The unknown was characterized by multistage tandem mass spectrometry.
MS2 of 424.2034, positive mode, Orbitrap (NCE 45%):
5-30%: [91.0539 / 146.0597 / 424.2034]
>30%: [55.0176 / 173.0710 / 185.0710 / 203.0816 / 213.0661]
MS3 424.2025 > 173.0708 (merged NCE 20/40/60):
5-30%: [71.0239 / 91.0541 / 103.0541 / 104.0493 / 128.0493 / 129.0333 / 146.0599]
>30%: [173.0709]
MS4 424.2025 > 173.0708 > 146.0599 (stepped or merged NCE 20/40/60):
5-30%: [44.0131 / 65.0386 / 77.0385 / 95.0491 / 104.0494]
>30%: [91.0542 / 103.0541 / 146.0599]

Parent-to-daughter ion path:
C27H26N3O2+ -(C17H17NO)-> C10H9N2O+ -(CHN)-> C9H8NO+
adduct	[M+H]+
formula	C27H25N3O2
smiles	O=C(Cn1cnc(-c2ccccc2)cc1=O)NCCC(c1ccccc1)c1ccccc1
